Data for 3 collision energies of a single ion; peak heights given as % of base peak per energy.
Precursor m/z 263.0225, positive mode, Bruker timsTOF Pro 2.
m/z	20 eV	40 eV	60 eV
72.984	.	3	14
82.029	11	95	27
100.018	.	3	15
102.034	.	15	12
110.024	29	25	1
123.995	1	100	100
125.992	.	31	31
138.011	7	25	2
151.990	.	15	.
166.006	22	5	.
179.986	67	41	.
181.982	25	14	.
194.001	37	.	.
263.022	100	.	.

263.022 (C12H8ClN2O3+) rules the low-energy spectrum, and 123.995 (C6H3ClN+) rules the high-energy one.
- How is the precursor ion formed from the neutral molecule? [M+H-H2O]+
- Main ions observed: 179.986 C8H3ClNO2+; 166.006 C8H5ClNO+; 151.990 C7H3ClNO+; 138.011 C7H5ClN+; 123.995 C6H3ClN+; 110.024 C5H4NO2+; 102.034 C7H4N+; 100.018 C7H2N+
- Which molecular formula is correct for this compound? C12H9ClN2O4
- Give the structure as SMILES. Cc1cc(C(=O)Nc2ccc(Cl)c(C(=O)O)c2)on1
